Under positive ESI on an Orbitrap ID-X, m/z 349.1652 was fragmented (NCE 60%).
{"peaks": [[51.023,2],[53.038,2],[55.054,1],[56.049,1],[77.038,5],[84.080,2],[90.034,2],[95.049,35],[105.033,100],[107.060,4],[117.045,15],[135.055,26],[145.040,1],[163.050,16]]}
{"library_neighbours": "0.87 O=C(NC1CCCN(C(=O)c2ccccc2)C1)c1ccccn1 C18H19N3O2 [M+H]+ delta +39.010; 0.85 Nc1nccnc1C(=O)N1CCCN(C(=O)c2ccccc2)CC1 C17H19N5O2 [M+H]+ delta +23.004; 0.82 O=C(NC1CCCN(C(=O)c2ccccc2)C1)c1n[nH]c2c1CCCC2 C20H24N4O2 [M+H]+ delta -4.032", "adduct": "[M+H]+", "formula": "C20H20N4O2", "fragments": "135.055 C7H7N2O+; 117.045 C7H5N2+; 107.060 C6H7N2+; 105.033 C7H5O+; 95.049 C6H7O+; 77.038 C6H5+"}
